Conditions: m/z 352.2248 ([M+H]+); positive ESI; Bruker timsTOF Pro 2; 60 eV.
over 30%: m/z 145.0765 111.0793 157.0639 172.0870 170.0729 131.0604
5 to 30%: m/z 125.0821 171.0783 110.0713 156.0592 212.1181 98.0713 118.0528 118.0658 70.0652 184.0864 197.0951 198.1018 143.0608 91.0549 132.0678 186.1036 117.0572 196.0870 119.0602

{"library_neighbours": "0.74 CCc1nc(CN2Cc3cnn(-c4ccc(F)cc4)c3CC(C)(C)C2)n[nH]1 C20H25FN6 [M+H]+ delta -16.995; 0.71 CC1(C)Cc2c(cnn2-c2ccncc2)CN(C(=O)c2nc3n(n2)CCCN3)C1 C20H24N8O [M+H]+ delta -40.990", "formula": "C19H25N7", "smiles": "CCc1nc(CN2Cc3cnn(-c4ccncc4)c3CC(C)(C)C2)n[nH]1"}
